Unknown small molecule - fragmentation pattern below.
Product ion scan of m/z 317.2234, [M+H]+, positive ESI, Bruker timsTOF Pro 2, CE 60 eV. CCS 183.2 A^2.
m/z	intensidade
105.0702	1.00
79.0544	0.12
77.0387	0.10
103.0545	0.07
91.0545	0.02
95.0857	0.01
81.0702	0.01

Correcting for [M+H]+, the parent compound comes out at 317.2234 - 1.0073 = 316.2161 Da.
Accurate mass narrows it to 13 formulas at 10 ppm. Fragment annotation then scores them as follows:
C12H28N8S +1.1 ppm, 95%
C19H28N2O2 +3.3 ppm, 100%
C24H28 -9.4 ppm, 100%
Equally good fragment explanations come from C19H28N2O2 and C24H28. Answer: C19H28N2O2, with +3.3 ppm error and RDBE 7.
Sub-formulas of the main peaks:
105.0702 C8H9+, loss of C11H20N2O2
103.0545 C8H7+, loss of C11H22N2O2
79.0544 C6H7+, loss of C13H22N2O2
77.0387 C6H5+, loss of C13H24N2O2; phenyl
Identified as c1cc(C)ccc1C(CC)NC(=O)N1CCC2(CCOCC2)C1 (molecular formula C19H28N2O2).
